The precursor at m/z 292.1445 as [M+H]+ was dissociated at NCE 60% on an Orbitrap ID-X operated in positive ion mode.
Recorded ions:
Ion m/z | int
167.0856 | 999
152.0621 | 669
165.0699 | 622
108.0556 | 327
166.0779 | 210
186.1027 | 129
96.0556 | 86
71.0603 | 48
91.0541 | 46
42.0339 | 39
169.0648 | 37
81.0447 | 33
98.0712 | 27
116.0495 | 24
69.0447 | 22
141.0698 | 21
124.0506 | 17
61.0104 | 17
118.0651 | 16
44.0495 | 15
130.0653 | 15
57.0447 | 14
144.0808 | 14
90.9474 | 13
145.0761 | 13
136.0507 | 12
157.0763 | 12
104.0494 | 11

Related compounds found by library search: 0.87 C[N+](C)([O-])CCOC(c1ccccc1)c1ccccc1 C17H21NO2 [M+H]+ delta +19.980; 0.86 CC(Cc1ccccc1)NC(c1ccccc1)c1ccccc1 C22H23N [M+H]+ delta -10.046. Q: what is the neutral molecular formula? C18H17N3O. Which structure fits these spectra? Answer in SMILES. N(C(=O)C(c1ccccc1)c1ccccc1)c1cnn(C)c1.
